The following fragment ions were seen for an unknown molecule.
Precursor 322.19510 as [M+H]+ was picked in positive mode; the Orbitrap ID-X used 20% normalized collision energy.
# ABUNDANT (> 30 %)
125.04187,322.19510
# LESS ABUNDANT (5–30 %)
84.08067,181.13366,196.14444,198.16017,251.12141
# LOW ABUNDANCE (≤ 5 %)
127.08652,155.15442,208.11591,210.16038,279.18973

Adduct [M+H]+ -> M = 322.19510 - 1.0073 = 321.1878 Da
There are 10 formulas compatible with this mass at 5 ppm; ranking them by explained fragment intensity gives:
C17H27N3OS +1.1 ppm, 100%
C14H28FN3O2S -2.5 ppm, 96%
C15H32NO2PS -4.1 ppm, 61%
C14H25F2N3O3 +4.4 ppm, 40%
C16H29ClFNO2 +2.3 ppm, 9%
Best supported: C17H27N3OS, mass error +1.1 ppm, RDBE 6.
Candidate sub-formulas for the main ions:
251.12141 C13H19N2OS+, loss of pyrrolidine (C4H9N)
198.16017 C10H20N3O+, loss of C7H8S
196.14444 C10H18N3O+, loss of C7H10S
181.13366 C10H17N2O+, loss of C7H11NS
127.08652 C6H11N2O+, loss of C11H17NS
125.04187 C7H9S+, loss of C10H19N3O
84.08067 C5H10N+, loss of C12H18N2OS; tetrahydropyridinium (piperidine type)
Parts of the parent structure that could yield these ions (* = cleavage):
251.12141 *C1CCCN(C(=O)NCc2ccc(CC)s2)C1
198.16017 *NC(=O)N1CCCC(N2CCCC2)C1
196.14444 *NC(=O)N1CCCC(N2CCCC2)C1
181.13366 *C(=O)N1CCCC(N2CCCC2)C1
Structure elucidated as CCc1ccc(CNC(=O)N2CCCC(N3CCCC3)C2)s1; its formula is C17H27N3OS.
